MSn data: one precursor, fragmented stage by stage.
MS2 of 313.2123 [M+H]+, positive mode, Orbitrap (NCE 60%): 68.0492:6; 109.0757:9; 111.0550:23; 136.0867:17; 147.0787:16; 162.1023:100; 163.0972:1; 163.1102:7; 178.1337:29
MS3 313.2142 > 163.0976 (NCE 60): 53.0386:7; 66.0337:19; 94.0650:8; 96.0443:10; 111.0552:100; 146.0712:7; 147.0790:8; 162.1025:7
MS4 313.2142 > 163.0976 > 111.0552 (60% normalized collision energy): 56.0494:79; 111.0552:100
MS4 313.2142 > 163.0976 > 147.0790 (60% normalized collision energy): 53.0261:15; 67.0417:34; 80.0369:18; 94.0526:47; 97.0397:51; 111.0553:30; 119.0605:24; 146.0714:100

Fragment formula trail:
C17H25N6+ -(C9H14N2)-> C8H11N4+ -(H2N)-> C8H9N3+
Formula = C17H24N6
Smiles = N1(c2ncc(C)cn2)CCN(c2cc(C)nc(C(C)C)n2)CC1
